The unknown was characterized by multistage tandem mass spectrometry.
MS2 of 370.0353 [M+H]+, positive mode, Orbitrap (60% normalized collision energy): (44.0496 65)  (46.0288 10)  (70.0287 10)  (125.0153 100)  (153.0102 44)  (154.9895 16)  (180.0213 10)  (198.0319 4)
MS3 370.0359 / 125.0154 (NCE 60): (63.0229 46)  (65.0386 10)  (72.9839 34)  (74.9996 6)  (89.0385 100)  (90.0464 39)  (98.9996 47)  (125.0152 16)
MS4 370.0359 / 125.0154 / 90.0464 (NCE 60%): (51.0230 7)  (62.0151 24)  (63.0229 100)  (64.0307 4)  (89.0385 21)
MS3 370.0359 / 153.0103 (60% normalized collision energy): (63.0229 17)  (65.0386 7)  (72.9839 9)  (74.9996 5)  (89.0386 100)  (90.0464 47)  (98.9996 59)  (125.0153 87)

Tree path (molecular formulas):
C15H14Cl2N3O4+, minus C8H8ClN3O4 gives C7H6Cl+, minus Cl gives C7H6+
C15H14Cl2N3O4+, minus C7H8ClN3O3 gives C8H6ClO+
Identify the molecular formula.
C15H13Cl2N3O4
SMILES:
NCCOc1ccc(Cl)cc1C(=O)Nc1ccc([N+](=O)[O-])cc1Cl
